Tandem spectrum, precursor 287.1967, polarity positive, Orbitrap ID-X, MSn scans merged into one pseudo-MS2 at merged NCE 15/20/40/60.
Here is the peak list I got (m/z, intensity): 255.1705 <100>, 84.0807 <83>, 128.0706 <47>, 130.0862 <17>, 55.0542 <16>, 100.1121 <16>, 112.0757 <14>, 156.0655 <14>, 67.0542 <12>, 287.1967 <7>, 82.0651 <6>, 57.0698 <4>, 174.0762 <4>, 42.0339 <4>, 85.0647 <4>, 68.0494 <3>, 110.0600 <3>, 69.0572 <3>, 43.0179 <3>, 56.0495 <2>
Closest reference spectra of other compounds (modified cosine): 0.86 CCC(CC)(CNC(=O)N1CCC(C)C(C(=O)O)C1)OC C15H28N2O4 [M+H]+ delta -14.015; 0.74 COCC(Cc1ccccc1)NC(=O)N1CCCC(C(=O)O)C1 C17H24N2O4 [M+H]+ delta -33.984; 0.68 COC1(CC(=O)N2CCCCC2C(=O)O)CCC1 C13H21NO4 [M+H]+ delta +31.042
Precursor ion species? [M+H]+
Formula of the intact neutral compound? C14H26N2O4
Formula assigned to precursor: C14H27N2O4+
Characteristic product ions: 57.0698 = butyl cation
Q: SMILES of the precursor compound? CCC(CC)(CNC(=O)N1CCC(C)(C(=O)O)C1)OC
